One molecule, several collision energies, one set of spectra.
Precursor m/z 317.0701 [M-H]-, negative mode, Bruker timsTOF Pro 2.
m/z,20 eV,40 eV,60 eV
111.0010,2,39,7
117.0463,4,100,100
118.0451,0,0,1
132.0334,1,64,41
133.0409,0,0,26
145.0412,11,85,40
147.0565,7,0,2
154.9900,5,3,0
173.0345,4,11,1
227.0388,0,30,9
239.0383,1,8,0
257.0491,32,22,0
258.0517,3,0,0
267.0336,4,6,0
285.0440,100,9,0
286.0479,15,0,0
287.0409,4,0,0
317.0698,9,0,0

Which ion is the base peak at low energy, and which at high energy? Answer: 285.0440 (C15H10ClN2O2-) and 117.0463 (C7H5N2-), respectively.
Q: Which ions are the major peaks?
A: 285.0440 C15H10ClN2O2-; 257.0491 C14H10ClN2O-; 227.0388 C13H8ClN2-; 173.0345 C9H5N2O2-; 145.0412 C8H5N2O-; 133.0409 C7H5N2O-; 132.0334 C7H4N2O-; 117.0463 C7H5N2-
Q: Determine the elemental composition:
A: C16H15ClN2O3
Q: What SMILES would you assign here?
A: COC(=O)CNc1ccccc1NC(=O)c1ccc(Cl)cc1
